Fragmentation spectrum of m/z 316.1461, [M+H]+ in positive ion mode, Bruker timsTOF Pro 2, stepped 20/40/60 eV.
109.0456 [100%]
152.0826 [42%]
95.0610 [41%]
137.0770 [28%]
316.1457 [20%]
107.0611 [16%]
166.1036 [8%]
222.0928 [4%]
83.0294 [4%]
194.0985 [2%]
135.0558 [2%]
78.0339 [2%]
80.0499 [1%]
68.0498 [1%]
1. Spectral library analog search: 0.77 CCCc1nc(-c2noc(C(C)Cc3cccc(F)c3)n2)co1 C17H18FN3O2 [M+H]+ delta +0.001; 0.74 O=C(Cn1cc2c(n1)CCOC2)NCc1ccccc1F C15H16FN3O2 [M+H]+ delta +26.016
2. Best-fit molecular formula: C17H18FN3O2
3. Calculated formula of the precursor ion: C17H19FN3O2+
4. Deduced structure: CCC(C(=O)NCC(=O)Nc1cccnc1)c1ccc(F)cc1
